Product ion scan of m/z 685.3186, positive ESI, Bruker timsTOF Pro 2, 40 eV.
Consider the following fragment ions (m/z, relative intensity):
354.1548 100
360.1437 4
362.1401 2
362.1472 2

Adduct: [2M+Na]+
Neutral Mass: 331.1644
Formula: C16H21N5O3
